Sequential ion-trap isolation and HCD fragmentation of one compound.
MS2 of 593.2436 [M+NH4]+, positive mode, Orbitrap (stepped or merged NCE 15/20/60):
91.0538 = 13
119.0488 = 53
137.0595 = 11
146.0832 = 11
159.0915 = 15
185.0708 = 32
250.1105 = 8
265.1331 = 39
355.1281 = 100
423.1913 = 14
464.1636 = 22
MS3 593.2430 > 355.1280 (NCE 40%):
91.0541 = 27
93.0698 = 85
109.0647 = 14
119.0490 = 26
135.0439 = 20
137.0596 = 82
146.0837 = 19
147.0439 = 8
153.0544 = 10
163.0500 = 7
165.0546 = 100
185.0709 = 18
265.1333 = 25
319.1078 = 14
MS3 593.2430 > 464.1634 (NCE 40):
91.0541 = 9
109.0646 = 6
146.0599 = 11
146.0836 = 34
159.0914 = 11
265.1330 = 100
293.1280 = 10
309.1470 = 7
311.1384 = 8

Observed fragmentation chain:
C31H37N4O6S+ -(C6H11NO2)-> C25H26N3O4S+
FORMULA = C31H33N3O6S
SMILES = COc1cc(C(=O)NS(=O)(=O)c2ccccc2C)ccc1Cc1cn(C)c2ccc(NC(=O)OC3CCCC3)cc12
NAME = zafirlukast
